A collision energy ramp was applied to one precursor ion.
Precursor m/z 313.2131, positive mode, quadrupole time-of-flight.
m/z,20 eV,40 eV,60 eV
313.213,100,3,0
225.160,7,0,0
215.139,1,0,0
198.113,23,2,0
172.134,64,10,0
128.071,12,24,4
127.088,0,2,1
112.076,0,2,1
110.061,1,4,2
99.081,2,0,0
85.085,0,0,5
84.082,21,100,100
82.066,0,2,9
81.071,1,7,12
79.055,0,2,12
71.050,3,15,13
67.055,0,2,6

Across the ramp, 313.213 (C16H29N2O4+) is the base peak at the low end and 84.082 (C5H10N+) at the high end.
1. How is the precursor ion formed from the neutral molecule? [M+H]+
2. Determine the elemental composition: C16H28N2O4
3. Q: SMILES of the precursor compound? O=C(NC1CCCOCC1)N1CCC(OC2CCOC2)CC1
